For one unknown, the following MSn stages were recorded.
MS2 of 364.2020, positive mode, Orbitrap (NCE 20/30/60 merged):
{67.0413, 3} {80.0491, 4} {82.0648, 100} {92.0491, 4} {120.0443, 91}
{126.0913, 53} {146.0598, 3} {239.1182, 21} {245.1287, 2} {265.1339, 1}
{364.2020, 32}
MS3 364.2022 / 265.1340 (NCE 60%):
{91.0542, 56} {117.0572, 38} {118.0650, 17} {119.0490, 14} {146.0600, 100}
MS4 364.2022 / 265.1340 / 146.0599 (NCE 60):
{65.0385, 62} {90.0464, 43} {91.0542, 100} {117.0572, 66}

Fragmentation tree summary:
C22H26N3O2+, minus C5H9NO gives C17H17N2O+, minus C8H9N gives C9H8NO+
Q: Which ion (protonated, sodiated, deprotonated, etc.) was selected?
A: [M+H]+
Q: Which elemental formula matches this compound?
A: C22H25N3O2
Q: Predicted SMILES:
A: O=C(CCC1CCNC1)Nc1ccc(C(=O)N2CCc3ccccc32)cc1
